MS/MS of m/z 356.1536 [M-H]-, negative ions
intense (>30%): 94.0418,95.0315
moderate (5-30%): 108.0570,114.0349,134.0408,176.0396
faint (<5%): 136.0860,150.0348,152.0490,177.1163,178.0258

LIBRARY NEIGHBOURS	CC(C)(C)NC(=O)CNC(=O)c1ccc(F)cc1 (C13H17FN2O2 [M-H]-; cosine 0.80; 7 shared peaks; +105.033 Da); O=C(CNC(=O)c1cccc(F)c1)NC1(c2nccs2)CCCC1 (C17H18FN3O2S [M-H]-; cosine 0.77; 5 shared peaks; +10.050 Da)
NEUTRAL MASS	357.1601
CANDIDATE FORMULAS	C17H27NO5S (-0.3 ppm), C18H20FN5O2 (+2.2 ppm), C13H29ClN3O4P (+6.9 ppm), C15H30ClFNO3P (-7.6 ppm), C15H21F6N3 (-8.7 ppm); 53 CHNOPSFCl formulas within 10 ppm
FORMULA	C18H20FN5O2
FRAGMENTS	134.0408 C8H5FN-, 108.0570 C5H6N3-, 95.0315 C6H4F-
RDBE	11
SMILES	n1cccnc1N1CCCC(NC(=O)CNC(=O)c2ccc(F)cc2)C1
INSTRUMENT	Bruker timsTOF Pro 2
COLLISION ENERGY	60 eV
CCS	184.6
